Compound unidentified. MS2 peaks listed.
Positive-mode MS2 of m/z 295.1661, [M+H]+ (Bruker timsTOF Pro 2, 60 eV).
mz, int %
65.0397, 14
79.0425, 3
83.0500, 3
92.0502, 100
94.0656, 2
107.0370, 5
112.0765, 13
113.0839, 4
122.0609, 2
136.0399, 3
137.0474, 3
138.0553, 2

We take [M+H]+, so the intact neutral weighs 295.1661 - 1.0073 = 294.1588 Da.
Accurate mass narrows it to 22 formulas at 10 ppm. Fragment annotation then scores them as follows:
C16H18N6 -1.6 ppm, 77%
C15H22N2O4 +2.9 ppm, 100%
C13H19FN6O -5.5 ppm, 98%
C16H23FN2S +7.6 ppm, 77%
C15H23ClN4 -7.8 ppm, 82%
Fragment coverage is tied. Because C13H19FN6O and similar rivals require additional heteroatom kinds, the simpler C15H22N2O4 is chosen (+2.9 ppm; RDBE 6).
Reading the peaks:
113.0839 C6H11NO+, loss of C9H12NO3
112.0765 C6H10NO+, loss of C9H13NO3
107.0370 C6H5NO+, loss of C9H18NO3
92.0502 C6H6N+, loss of C9H17NO4
83.0500 C5H7O+, loss of C10H16N2O3
65.0397 C5H5+, loss of C10H18N2O4
Fragment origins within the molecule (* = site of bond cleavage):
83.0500 *CC1(*)CCOC1
Assigned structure COc1ccnc(CN2CCOCC23CCOC3)c1OC; molecular formula C15H22N2O4.
